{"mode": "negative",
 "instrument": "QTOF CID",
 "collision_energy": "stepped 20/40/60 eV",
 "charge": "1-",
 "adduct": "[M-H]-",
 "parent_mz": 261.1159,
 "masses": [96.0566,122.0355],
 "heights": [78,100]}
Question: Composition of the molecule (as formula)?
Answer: C13H15FN4O
Question: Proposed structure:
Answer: C(=O)(NCCc1ccc(F)cc1)Nc1cc(C)n[nH]1
